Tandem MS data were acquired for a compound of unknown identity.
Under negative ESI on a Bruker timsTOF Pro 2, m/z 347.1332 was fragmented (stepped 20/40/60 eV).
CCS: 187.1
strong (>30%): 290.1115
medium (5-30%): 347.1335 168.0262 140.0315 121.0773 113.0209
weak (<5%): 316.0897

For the [M-H]- case the neutral comes to 347.1332 + 1.0073 = 348.1405 Da.
10 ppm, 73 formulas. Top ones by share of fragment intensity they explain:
C12H16N10O3 -0.6 ppm, 100%
C17H18F2N4O2 +2.0 ppm, 100%
C11H20N6O7 +3.2 ppm, 100%
The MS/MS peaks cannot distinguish C17H18F2N4O2 from C12H16N10O3. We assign C17H18F2N4O2 (+2.0 ppm error, RDBE 10).
Breaking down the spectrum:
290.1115 C15H14F2N3O-, loss of C2H3NO
168.0262 C8H4F2NO-, loss of C9H13N3O
140.0315 C7H4F2N-, loss of C10H13N3O2
121.0773 C7H9N2-, loss of C10H8F2N2O2
113.0209 C6H3F2-, loss of C11H14N4O2
Substructures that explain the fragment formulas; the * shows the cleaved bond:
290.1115 *C(NC(=O)c1ccc(N(C)C)nc1)c1ccc(F)c(F)c1
140.0315 *NC(*)c1ccc(F)c(F)c1
121.0773 *c1ccc(N(C)C)nc1
113.0209 *c1ccc(F)c(F)c1
What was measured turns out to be C(=O)(NC(C(=O)NC)c1ccc(F)c(F)c1)c1ccc(N(C)C)nc1, i.e. C17H18F2N4O2.
